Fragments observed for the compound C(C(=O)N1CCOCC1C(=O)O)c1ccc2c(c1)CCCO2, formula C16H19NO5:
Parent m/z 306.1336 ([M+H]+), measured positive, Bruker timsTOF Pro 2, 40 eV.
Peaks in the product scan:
86.0603 24 C4H8NO+
91.0545 5 C7H7+
119.0498 12 C8H7O+
132.0661 8 C5H10NO3+
147.0813 100 C10H11O+
Collision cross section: 172.4
